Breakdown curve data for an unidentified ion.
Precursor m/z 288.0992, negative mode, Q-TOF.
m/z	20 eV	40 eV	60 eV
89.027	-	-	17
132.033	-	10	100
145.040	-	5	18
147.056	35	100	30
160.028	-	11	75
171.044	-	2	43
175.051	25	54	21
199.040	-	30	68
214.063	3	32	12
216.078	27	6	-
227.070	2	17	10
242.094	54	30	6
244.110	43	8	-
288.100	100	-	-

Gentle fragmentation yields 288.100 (C14H14N3O4-) as the main ion, while stronger fragmentation makes 132.033 (C7H4N2O-) the main ion.
The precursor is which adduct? [M-H]-. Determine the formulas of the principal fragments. 244.110 C13H14N3O2-; 242.094 C13H12N3O2-; 216.078 C11H10N3O2-; 214.063 C11H8N3O2-; 175.051 C9H7N2O2-; 160.028 C8H4N2O2-; 147.056 C8H7N2O-; 145.040 C8H5N2O-. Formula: C14H15N3O4. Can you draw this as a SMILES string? n1(C)c(=O)[nH]c2ccc(C(=O)N3CCCC3C(=O)O)cc21.
